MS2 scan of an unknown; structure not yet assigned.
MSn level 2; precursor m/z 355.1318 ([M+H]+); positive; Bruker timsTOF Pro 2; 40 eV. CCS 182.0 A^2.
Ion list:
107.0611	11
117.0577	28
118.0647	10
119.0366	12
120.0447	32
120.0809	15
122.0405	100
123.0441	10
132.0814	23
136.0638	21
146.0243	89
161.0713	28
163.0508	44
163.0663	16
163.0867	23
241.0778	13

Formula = C17H15FN6O2
Groups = amide, benzene ring, aryl fluoride
Smiles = CC(C(=O)Nc1ccc(C(N)=O)cc1)n1nnc(-c2ccc(F)cc2)n1
Name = 4-{2-[5-(4-fluorophenyl)-2H-1,2,3,4-tetrazol-2-yl]propanamido}benzamide
